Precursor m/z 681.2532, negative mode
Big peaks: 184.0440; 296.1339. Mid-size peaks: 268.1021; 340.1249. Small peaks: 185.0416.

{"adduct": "[2M-H]-", "formula": "C16H23NO5S", "fragments": "268.1021 C13H18NO3S-; 184.0440 C8H10NO2S-", "smiles": "N(CCCC1(O)CCC1)S(=O)(=O)c1ccc(C)c(C(=O)O)c1C", "name": "3-{[3-(1-hydroxycyclobutyl)propyl]sulfamoyl}-2,6-dimethylbenzoic acid", "instrument": "Bruker timsTOF Pro 2", "collision_energy": "60 eV", "ccs": "246.4"}
